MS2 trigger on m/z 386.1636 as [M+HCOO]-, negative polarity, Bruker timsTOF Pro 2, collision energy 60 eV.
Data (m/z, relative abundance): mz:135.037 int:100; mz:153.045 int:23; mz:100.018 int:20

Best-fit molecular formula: C18H20FN5O. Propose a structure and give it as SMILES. Cn1cc(C(=O)NCC2CCN(c3ccc(C#N)cc3F)CC2)cn1.
